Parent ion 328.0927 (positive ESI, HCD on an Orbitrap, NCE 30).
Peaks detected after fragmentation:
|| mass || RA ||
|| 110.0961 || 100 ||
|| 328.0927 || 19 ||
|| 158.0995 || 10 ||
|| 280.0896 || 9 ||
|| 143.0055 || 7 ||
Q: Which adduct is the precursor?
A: [M+H]+
Q: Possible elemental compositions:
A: C16H19ClFNOS (-1.7 ppm), C10H14N7O4P (+2.9 ppm), C13H14FN3O6 (-3.8 ppm); 34 CHNOPSFCl formulas within 5 ppm
Q: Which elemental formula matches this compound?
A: C16H19ClFNOS
Q: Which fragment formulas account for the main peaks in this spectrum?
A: 280.0896 C15H16ClFNO+; 158.0995 C8H16NS+; 143.0055 C7H5ClF+; 110.0961 C7H12N+
Q: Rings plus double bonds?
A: 7
Q: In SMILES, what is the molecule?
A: CSC1CC2CCC(C1)N2C(=O)Cc1c(F)cccc1Cl
